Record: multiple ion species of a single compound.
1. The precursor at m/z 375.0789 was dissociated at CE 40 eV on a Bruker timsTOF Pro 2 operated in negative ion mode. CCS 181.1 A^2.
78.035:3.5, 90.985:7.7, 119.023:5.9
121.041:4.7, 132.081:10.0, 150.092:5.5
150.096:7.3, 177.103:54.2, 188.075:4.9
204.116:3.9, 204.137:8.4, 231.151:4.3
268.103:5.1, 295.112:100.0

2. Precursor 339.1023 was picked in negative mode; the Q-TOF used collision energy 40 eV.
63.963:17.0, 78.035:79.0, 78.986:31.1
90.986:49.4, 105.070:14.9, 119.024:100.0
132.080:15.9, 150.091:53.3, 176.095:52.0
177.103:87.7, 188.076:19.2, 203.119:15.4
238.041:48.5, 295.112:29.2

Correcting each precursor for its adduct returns 340.1095 from 375.0789 as [M+Cl]-; 340.1096 from 339.1023 as [M-H]-.
Question: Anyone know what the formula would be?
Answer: C15H20N2O5S
Question: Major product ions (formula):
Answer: from the [M+Cl]- precursor, 295.112 C14H19N2O3S-, 188.075 C8H14NO2S-, 177.103 C10H13N2O-, 150.096 C6H16NOS-, 90.985 C2H3O2S-
Question: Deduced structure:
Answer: CCCCN(C(=O)c1ccc(C(=O)O)nc1)C1CCS(=O)(=O)C1
